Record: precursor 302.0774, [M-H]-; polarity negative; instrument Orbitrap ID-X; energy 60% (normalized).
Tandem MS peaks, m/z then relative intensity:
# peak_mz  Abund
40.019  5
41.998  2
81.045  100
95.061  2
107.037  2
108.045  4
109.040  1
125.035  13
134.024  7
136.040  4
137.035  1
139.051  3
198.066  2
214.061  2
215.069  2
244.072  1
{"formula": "C14H13N3O5", "smiles": "Cc1cc(C(=O)OCC(=O)Nc2ccc3c(c2)OCO3)n[nH]1"}
